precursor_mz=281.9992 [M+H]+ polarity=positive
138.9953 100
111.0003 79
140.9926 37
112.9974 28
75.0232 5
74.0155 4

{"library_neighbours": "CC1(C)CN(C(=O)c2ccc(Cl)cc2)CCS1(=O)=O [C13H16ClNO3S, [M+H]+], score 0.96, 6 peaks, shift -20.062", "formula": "C12H8ClNO3S", "rdbe": "9", "smiles": "O=C(O)c1csc(NC(=O)c2ccc(Cl)cc2)c1", "instrument": "Bruker timsTOF Pro 2", "collision_energy": "40 eV", "ccs": "163.4"}
